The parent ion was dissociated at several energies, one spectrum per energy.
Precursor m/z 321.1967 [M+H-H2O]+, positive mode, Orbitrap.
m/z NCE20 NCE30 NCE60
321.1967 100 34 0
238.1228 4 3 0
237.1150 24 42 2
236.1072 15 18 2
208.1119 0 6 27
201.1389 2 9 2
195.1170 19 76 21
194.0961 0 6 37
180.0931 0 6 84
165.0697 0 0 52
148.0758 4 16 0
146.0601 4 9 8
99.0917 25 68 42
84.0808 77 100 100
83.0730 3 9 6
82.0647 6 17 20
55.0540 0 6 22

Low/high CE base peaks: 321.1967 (C21H25N2O+) / 84.0808 (C5H10N+).
Provide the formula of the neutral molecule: C21H26N2O2. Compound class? Benzene and substituted derivatives / Diphenylmethanes. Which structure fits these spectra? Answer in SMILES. Cc1cccc(C(O)(C(=O)NN2CCCCC2)c2cccc(C)c2)c1.
